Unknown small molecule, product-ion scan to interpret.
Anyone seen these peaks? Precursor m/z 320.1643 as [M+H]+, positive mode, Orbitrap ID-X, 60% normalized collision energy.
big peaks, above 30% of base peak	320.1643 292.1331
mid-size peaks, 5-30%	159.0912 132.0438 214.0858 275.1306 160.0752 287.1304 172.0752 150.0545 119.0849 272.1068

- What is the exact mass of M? 319.1572
- Parent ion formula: C21H22NO2+
- Product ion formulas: 292.1331 C19H18NO2+, 287.1304 C20H17NO+, 275.1306 C19H17NO+, 272.1068 C19H14NO+, 172.0752 C11H10NO+, 160.0752 C10H10NO+, 132.0438 C8H6NO+, 119.0849 C9H11+
- What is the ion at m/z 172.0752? C11H10NO+
- Which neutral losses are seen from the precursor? C2H4 (ethylene) to 292.1331
- Deduce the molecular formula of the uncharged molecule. C21H21NO2
- double_bond_equivalents: 12
- What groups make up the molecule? phenol, benzene ring, pyridine
- Canonical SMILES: C1CCn2c(=O)c(-c3c(C)cc(C)cc3C)c(O)c3cccc1c32
